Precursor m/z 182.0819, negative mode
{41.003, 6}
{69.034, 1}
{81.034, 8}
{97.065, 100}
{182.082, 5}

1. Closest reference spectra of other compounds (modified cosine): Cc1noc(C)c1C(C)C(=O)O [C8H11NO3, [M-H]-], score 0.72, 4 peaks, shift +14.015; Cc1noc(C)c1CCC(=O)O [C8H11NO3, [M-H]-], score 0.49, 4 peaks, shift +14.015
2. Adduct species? [M-H]-
3. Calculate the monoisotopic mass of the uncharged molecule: 183.0895
4. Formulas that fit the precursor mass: C7H15F2NS (-0.8 ppm), C9H13NO3 (-2.0 ppm), C4H14ClN5O (+2.7 ppm)
5. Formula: C9H13NO3
6. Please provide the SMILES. CCC(C(=O)O)c1c(C)noc1C
7. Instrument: Orbitrap ID-X
8. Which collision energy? NCE 20
